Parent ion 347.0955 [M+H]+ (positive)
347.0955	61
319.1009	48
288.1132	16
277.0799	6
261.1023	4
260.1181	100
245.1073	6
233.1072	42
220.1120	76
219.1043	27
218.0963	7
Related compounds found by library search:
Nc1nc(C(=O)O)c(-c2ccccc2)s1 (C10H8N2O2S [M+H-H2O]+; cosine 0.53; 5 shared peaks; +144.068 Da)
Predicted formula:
C19H14N4OS
SMILES:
c1c(-c2ccccc2C)nc2ccccc2c1C(=O)Nc1nncs1
Compound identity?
2-(2-methylphenyl)-N-(1,3,4-thiadiazol-2-yl)quinoline-4-carboxamide
Instrument:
Orbitrap ID-X
Collision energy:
NCE 45
